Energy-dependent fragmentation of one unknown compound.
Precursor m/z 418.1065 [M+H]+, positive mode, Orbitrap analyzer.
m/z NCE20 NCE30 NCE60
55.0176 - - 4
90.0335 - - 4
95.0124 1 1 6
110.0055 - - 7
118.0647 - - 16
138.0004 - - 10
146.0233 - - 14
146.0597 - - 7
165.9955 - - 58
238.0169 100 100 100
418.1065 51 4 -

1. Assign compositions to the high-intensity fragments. 238.0169 C10H8NO4S+, 165.9955 C7H4NO2S+, 118.0647 C8H8N+
2. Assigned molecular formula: C19H19N3O6S
3. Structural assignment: O=C(c1cccc(N2C(=O)CCS2(=O)=O)c1)N1CCN(C(=O)c2ccco2)CC1
